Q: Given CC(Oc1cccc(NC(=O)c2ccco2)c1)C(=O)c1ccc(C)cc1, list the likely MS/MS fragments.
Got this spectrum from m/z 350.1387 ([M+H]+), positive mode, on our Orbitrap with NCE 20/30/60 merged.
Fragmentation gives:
{"mz": [81.0569, 91.0539, 95.0124, 98.0597, 98.0961, 109.0520, 117.0696, 119.0488, 119.0852, 147.0802, 204.0654, 236.1071, 237.1147, 264.1019, 332.1281], "relInt": [0.02, 0.13, 1.00, 0.02, 0.08, 0.03, 0.08, 0.04, 0.42, 0.09, 0.03, 0.03, 0.11, 0.18, 0.52], "assignment": ["C5H7N+", "C7H7+", "C5H3O2+", "", "", "C6H7NO+", "C9H9+", "C8H7O+", "C9H11+", "C10H11O+", "C11H10NO3+", "C16H14NO+", "C16H15NO+", "C17H14NO2+", "C21H18NO3+"]}
